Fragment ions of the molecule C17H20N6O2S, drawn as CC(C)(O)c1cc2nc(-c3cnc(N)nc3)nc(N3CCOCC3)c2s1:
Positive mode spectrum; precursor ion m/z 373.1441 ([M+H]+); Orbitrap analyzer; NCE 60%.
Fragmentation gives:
228.034 328
230.050 57
244.065 80
271.076 246
286.076 82
313.087 72
314.095 60
315.103 612
329.119 48
357.113 999
358.121 456
373.144 385
